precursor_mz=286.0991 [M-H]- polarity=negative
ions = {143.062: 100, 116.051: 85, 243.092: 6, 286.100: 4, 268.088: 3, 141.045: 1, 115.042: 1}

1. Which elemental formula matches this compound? C18H13N3O
2. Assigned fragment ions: 268.088 C18H10N3-; 143.062 C9H7N2-; 116.051 C8H6N-
3. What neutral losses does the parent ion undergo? H2O (water) to 268.088
4. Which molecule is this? N-(quinolin-3-yl)-1H-indole-4-carboxamide
5. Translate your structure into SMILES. O=C(Nc1cnc2ccccc2c1)c1cccc2[nH]ccc12
6. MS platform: Bruker timsTOF Pro 2
7. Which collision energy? 40 eV
8. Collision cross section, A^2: 168.8
